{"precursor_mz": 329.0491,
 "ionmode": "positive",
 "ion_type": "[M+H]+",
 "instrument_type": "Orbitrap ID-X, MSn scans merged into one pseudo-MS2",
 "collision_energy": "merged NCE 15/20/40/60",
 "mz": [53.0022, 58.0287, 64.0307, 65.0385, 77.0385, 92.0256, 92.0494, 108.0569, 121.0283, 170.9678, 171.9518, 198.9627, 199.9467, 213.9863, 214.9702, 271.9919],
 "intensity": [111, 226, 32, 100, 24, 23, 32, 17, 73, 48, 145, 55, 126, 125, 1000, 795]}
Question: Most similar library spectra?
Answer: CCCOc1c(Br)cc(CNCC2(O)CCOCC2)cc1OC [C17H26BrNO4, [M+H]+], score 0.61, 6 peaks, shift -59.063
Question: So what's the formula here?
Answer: C13H17BrN2O3
Question: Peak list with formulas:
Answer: 271.9919 C10H11BrNO3+; 214.9702 C8H8BrO2+; 213.9863 C8H9BrNO+; 199.9467 C7H5BrO2+; 198.9627 C7H6BrNO+; 171.9518 C6H5BrO+; 58.0287 C2H4NO+
Question: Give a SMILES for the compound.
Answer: COc1cc(CNC2CC2)cc(Br)c1OCC(N)=O
Question: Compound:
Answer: 2-{2-bromo-4-[(cyclopropylamino)methyl]-6-methoxyphenoxy}acetamide
